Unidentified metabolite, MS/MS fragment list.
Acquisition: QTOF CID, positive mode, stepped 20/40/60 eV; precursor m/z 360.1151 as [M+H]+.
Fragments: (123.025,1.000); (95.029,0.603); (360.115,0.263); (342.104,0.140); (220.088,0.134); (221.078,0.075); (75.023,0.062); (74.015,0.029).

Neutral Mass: 359.1070
Precursor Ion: C21H15FN3O2+
Fragments: 342.104 C21H13FN3O+; 123.025 C7H4FO+; 95.029 C6H4F+; 75.023 C6H3+
Formula: C21H14FN3O2
Groups: amide; benzene ring; aryl fluoride
Name: 3-fluoro-N-[2-(3-oxo-3,4-dihydroquinoxalin-2-yl)phenyl]benzamide
Smiles: O=C(Nc1ccccc1-c1nc2ccccc2[nH]c1=O)c1cccc(F)c1
